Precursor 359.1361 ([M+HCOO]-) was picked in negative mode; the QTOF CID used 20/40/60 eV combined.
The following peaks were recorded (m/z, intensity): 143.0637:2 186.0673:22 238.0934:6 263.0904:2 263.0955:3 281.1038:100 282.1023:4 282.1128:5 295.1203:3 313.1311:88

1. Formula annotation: C16H18N4O3
2. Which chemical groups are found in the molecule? amide; methoxy; benzene ring; pyrrolidine; imidazole
3. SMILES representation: COC1CC(C(N)=O)N(C(=O)c2ccc(-n3ccnc3)cc2)C1
